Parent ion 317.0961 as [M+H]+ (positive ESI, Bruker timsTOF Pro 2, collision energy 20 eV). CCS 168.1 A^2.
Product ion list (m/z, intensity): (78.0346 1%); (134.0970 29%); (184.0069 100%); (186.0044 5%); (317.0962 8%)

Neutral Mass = 316.0882
Precursor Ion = C16H17N2O3S+
Fragments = 184.0069 C7H6NO3S+; 134.0970 C9H12N+
Formula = C16H16N2O3S
Rdbe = 10
Groups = amide; sulfone; benzene ring; pyridine
Smiles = O=C(CS(=O)(=O)c1ccccn1)N1CCCc2ccccc21
Name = 2-(pyridine-2-sulfonyl)-1-(1,2,3,4-tetrahydroquinolin-1-yl)ethan-1-one
